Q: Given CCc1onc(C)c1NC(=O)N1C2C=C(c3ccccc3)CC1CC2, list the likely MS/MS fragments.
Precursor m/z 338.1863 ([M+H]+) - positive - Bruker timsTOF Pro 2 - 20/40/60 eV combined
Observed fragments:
ms2 = {91.055: 684, 105.071: 163, 115.055: 49, 123.057: 62, 127.055: 38, 128.063: 209, 129.070: 112, 141.071: 173, 143.087: 81, 153.071: 38, 154.078: 96, 169.102: 493, 186.129: 999, 212.108: 196, 241.134: 39, 338.187: 373}
